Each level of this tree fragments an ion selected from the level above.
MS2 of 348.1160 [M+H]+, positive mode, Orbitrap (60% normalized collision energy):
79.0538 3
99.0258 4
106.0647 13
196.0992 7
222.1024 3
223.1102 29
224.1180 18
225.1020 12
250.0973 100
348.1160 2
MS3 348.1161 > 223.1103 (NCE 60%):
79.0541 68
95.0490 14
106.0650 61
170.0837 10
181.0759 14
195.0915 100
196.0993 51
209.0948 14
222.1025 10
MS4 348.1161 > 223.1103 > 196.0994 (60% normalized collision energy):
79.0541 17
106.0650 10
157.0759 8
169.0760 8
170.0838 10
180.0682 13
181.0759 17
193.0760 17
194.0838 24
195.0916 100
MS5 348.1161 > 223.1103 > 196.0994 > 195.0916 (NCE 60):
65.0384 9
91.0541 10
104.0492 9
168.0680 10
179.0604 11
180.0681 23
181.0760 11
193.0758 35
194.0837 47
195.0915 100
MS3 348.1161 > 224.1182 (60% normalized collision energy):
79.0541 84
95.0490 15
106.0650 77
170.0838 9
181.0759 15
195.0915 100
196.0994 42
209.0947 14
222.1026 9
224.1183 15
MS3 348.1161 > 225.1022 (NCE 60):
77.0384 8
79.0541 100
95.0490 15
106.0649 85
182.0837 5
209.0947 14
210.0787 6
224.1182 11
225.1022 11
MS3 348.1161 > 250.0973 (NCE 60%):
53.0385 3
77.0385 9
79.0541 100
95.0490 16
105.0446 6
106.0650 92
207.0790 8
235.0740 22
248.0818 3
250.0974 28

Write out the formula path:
C20H18N3OS+ -(C6H5OS)-> C14H13N3+ -(CHN)-> C13H12N2+ -(H)-> C13H11N2+
C20H18N3OS+ -(C6H4OS)-> C14H14N3+
C20H18N3OS+ -(C5H6S)-> C15H12N3O+
{"formula": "C20H17N3OS", "smiles": "Cc1ccc2nc(-c3ccc(NC(=O)Cc4cccs4)cc3)[nH]c2c1"}
